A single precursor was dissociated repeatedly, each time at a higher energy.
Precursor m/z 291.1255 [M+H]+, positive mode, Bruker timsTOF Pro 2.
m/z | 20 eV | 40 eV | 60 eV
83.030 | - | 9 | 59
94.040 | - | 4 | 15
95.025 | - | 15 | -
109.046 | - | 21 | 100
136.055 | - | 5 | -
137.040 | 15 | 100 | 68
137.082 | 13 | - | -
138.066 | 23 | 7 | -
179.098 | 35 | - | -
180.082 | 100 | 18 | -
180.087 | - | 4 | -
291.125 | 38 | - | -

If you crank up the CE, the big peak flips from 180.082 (C10H11FNO+) to 109.046 (C7H6F+).
What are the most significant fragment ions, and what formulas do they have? 180.082 C10H11FNO+, 179.098 C10H12FN2+, 138.066 C6H8N3O+, 137.082 C6H9N4+, 137.040 C8H6FO+, 109.046 C7H6F+, 95.025 C4H3N2O+, 94.040 C4H4N3+
So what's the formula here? C14H15FN4O2
Any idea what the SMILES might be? Cc1ccc(F)c(C(=O)NCCNC(=O)c2ccn[nH]2)c1
